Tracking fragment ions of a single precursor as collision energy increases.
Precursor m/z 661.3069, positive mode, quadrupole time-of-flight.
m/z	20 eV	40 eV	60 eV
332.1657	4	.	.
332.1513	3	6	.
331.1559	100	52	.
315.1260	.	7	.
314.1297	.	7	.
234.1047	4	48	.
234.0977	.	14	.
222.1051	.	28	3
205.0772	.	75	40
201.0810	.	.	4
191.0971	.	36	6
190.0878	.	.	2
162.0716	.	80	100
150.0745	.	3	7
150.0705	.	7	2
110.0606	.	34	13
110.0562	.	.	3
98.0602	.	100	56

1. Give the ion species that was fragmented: [2M+H]+
2. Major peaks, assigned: 205.0772 C11H10FN2O+, 162.0716 C10H9FN+, 110.0606 C6H8NO+, 98.0602 C5H8NO+
3. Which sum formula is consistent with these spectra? C17H19FN4O2
4. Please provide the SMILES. Cc1noc(C)c1CNC(=O)NCCc1c[nH]c2cc(F)ccc12
